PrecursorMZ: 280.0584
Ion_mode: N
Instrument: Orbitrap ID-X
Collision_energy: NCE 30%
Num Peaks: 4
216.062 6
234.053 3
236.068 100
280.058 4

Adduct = [M-H]-
Formula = C14H10F3NO2
Fragments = 236.068 C13H9F3N-, 216.062 C13H8F2N-
Name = flufenamic acid
Smiles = c1(Nc2cccc(C(F)(F)F)c2)ccccc1C(=O)O
